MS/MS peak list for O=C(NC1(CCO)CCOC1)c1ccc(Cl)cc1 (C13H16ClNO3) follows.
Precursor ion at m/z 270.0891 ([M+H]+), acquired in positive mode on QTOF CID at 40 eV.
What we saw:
75.024:2 C6H3+; 77.039:4 C6H5+
79.055:3 C6H7+; 97.066:5 C6H9O+
111.000:37 C6H4Cl+; 113.016:4 C6H6Cl+
138.011:2 C7H5ClN+; 138.995:100 C7H4ClO+
156.022:10 C7H7ClNO+
